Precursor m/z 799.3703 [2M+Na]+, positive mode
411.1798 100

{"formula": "C23H24N4O2", "instrument": "Bruker timsTOF Pro 2", "collision_energy": "40 eV", "ccs": "285.0"}
